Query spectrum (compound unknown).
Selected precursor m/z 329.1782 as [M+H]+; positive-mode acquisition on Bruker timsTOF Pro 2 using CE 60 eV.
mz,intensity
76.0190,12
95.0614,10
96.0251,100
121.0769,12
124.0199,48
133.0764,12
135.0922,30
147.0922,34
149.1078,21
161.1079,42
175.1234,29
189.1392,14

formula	C18H21FN4O
smiles	O=C(c1cncc(F)c1)N1CCCC(c2ncc3n2CCCC3)C1
